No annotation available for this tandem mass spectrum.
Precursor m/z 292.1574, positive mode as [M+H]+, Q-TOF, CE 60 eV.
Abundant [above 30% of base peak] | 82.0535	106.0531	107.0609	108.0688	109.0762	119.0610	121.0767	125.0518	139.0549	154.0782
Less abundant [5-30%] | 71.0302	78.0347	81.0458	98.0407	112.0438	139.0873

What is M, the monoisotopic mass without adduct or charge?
291.1495
Which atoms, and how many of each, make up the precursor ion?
C14H19FN5O+
Formula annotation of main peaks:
154.0782 C7H9FN3+, 125.0518 C6H6FN2+, 109.0762 C6H9N2+, 107.0609 C6H7N2+, 82.0535 C4H6N2+
Note: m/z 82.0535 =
C4H6N2+
For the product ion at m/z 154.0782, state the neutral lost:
C7H10N2O
Formula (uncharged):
C14H18FN5O
Sum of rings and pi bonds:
8
Predicted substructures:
aniline nitrogen; imidazole; pyrimidine; aryl fluoride
Inferred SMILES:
CCc1ncnc(NCC2CCOC2c2ncc[nH]2)c1F
